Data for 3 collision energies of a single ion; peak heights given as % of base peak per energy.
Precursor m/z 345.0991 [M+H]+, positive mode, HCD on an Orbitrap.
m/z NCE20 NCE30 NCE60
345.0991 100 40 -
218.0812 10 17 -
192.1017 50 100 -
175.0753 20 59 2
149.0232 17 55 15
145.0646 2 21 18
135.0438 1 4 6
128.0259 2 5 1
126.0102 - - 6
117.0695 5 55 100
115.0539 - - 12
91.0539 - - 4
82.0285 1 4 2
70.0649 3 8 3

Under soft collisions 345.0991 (C18H18ClN2O3+) leads; under hard collisions 117.0695 (C9H9+) leads.
Give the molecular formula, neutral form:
C18H17ClN2O3
Output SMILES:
O=C(Nc1ccccc1Cl)N1CCC(c2ccc3c(c2)OCO3)C1
